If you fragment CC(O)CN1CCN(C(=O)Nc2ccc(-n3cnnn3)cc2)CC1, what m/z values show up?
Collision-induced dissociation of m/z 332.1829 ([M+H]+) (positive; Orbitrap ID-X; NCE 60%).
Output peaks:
mz	abundance
56.049	100
70.065	46
72.081	46
84.068	35
84.080	57
98.096	93
127.123	49
145.133	52
